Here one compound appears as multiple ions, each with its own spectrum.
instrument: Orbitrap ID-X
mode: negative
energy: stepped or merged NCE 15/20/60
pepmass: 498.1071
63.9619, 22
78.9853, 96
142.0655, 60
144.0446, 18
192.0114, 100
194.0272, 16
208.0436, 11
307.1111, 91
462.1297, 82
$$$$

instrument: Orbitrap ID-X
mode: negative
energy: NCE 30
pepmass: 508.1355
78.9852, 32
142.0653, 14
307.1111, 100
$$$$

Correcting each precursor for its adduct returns 463.1377 from 498.1071 as [M+Cl]-, 463.1373 from 508.1355 as [M+HCOO]-.
1. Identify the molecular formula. C22H23F2N3O4S
2. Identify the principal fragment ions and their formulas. from the [M+Cl]- precursor, 462.1297 C22H22F2N3O4S-, 208.0436 C10H10NO2S-, 78.9853 CH3O2S-, 63.9619 O2S-
3. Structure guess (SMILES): CCN(CC)C(=O)Cn1cc(S(=O)(=O)CC(=O)Nc2ccc(F)cc2F)c2ccccc21
